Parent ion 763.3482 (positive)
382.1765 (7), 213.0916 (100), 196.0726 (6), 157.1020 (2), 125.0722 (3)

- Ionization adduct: [2M+H]+
- What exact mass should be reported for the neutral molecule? 381.1689
- What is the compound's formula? C21H23N3O4
- Exercise: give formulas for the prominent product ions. 382.1765 C21H24N3O4+; 213.0916 C14H13O2+; 196.0726 C8H10N3O3+
- Predicted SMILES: CC(C)c1cccc(-c2ccc(C(=O)N3CCCC4(C3)NC(=O)NC4=O)o2)c1
- Title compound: 7-{5-[3-(propan-2-yl)phenyl]furan-2-carbonyl}-1,3,7-triazaspiro[4.5]decane-2,4-dione
- Instrument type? Bruker timsTOF Pro 2
- Energy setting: 60 eV
- Collision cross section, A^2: 264.6
